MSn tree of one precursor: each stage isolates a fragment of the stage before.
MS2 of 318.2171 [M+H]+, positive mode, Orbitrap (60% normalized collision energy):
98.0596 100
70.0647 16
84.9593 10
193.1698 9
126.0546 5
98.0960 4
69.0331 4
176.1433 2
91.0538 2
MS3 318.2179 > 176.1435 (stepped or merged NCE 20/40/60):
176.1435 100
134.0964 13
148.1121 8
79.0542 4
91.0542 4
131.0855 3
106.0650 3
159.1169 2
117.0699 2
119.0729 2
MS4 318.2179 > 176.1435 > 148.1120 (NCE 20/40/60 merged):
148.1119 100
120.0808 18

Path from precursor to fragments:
C18H28N3O2+ -(C6H10N2O2)-> C12H18N+ -(C2H4)-> C10H14N+
FORMULA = C18H27N3O2
SMILES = O=C1CCCN1CC(=O)N1N=C2CCCCC2C12CCCCC2
